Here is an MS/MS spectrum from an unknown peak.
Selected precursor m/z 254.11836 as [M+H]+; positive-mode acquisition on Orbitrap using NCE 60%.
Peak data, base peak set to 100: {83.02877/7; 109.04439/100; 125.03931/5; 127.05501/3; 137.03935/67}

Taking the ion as [M+H]+, the neutral mass is 254.11836 - 1.0073 = 253.1111 Da.
Taking C13H16FNO3 from the 9 candidates at 5 ppm (-1.3 ppm error, RDBE 6).
Peak-by-peak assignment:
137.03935 C8H6FO+, loss of C5H11NO2
125.03931 C7H6FO+, loss of C6H11NO2
109.04439 C7H6F+, loss of C6H11NO3; fluorobenzyl
Fragmentation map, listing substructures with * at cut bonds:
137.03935 *C(=O)c1ccc(F)cc1C
125.03931 *C(=O)c1ccc(F)cc1*
109.04439 *c1ccc(F)cc1C
The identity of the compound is Cc1cc(F)ccc1C(=O)NCC(C)(C)C(=O)O, formula C13H16FNO3.
